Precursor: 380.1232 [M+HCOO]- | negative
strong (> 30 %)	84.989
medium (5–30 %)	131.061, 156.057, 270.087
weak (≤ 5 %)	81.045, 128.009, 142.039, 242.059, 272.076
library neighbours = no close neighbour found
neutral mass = 335.1257
formula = C14H17F4N3O2
fragments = 84.989 CF3O-
smiles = O=C(NCCF)NC1CCN(c2cccc(OC(F)(F)F)c2)C1
name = 3-(2-fluoroethyl)-1-{1-[3-(trifluoromethoxy)phenyl]pyrrolidin-3-yl}urea
instrument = Bruker timsTOF Pro 2
collision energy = 60 eV
ccs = 187.9
